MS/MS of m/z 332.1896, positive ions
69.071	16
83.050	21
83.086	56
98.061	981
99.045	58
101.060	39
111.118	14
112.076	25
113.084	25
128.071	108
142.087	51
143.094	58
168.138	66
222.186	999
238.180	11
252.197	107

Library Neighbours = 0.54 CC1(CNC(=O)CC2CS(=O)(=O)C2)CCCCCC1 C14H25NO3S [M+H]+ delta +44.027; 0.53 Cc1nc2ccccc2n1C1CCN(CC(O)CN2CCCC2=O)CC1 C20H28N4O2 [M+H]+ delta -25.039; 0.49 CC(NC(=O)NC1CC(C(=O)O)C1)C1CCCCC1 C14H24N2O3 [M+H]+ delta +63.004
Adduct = [M+H]+
Neutral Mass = 331.1817
Formula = C16H29NO4S
Fragments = 222.186 C14H24NO+, 128.071 C6H10NO2+, 98.061 C5H8NO+
Groups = amide, sulfone
Smiles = O1CCC(C(=O)NCC2(C)CCCCCC2)(S(C)(=O)=O)CC1
Instrument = Bruker timsTOF Pro 2
Collision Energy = 40 eV
Ccs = 176.4
